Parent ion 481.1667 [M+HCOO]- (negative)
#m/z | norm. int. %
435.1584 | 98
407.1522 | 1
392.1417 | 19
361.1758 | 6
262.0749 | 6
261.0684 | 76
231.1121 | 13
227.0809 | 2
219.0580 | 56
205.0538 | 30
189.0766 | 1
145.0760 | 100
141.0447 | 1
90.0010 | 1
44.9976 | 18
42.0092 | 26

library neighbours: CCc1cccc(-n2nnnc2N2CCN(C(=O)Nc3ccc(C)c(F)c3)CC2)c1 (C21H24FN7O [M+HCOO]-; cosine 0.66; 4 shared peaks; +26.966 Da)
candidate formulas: C22H24N6O2S (+0.8 ppm), C29H24O4 (+2.4 ppm), C11H27ClF2N10O2S (-2.5 ppm), C19H22F2N6O4 (+3.3 ppm), C14H28F4N6OS2 (-3.9 ppm); 102 CHNOPSFCl formulas within 5 ppm
formula: C22H24N6O2S
groups: amide, methoxy, thioether, benzene ring, indole
smiles: C(Sc1nnnn1-c1ccccc1CC)C(=O)NCCc1c[nH]c2cc(OC)ccc12
instrument: Orbitrap ID-X
collision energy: NCE 15
